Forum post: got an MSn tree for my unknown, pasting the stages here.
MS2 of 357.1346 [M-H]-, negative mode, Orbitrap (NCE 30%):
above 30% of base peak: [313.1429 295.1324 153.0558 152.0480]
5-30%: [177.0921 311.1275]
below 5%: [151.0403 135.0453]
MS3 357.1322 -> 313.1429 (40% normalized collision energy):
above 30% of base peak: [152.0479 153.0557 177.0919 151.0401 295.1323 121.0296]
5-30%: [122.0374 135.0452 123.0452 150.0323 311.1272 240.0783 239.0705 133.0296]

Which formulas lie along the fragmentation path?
C20H21O6- -(CO2)-> C19H21O4-
Formula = C20H22O6
Class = Benzene and substituted derivatives / Diphenylethers
Smiles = CC(C)=CCc1ccc(Oc2c(O)cc(C)cc2CO)c(C(=O)O)c1O
Name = 2-Hydroxy-6-[2-hydroxy-6-(hydroxymethyl)-4-methyl-phenoxy]-3-(3-methylbut-2-enyl)benzoic acid
